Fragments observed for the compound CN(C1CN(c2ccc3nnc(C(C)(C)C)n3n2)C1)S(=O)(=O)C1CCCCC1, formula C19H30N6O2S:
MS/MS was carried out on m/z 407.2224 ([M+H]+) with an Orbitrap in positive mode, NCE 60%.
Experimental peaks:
- dominant: 204.124
- intermediate: 148.062 / 261.183
